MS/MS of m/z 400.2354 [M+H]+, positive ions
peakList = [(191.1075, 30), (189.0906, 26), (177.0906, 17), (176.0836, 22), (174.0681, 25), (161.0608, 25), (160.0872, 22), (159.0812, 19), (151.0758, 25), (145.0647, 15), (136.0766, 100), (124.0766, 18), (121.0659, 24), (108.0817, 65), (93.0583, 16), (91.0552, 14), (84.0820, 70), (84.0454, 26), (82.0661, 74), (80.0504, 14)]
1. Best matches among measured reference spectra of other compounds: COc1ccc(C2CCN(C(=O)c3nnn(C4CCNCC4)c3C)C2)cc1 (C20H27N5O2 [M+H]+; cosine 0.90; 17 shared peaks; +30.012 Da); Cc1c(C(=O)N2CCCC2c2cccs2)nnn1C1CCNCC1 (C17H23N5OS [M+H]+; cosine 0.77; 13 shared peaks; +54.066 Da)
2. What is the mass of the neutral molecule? 399.2270
3. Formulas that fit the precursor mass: C21H29N5O3 (+2.7 ppm), C11H27F6N9 (-3.1 ppm), C17H35ClFN3O4 (-4.7 ppm); 53 CHNOPSFCl formulas within 10 ppm
4. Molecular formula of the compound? C21H29N5O3
5. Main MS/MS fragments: 191.1075 C12H15O2+; 189.0906 C12H13O2+; 174.0681 C9H8N3O+; 161.0608 C10H9O2+; 151.0758 C9H11O2+; 84.0820 C5H10N+; 84.0454 C4H6NO+; 82.0661 C5H8N+
6. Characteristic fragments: 84.0820 = tetrahydropyridinium (piperidine type)
7. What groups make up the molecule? amide; methoxy; secondary amine; benzene ring; piperidine; pyrrolidine
8. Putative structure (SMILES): COc1cc(OC)cc(C2CCN(C(=O)c3nnn(C4CCNCC4)c3C)C2)c1
9. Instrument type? Bruker timsTOF Pro 2
10. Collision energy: 60 eV
11. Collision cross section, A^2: 198.6
